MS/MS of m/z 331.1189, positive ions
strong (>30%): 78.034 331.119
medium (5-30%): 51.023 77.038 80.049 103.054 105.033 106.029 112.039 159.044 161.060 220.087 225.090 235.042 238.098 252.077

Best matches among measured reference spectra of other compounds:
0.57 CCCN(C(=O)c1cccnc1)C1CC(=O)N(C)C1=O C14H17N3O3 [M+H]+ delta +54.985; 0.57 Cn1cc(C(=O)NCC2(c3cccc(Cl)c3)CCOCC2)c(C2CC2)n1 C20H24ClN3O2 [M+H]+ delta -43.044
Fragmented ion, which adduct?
[M+H]+
If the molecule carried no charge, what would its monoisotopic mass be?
330.1117
What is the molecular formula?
C19H14N4O2
Top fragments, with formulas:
252.077 C14H10N3O2+; 106.029 C6H4NO+; 80.049 C5H6N+; 78.034 C5H4N+; 77.038 C6H5+
Functional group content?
amide; benzene ring; pyridine
Propose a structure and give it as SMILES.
Cc1cc(-c2nc3ncccc3o2)ccc1NC(=O)c1cccnc1
So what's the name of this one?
N-[2-methyl-4-([1,3]oxazolo[4,5-b]pyridin-2-yl)phenyl]pyridine-3-carboxamide
MS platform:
Orbitrap ID-X, MSn scans merged into one pseudo-MS2
Energy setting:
stepped or merged NCE 20/40/60
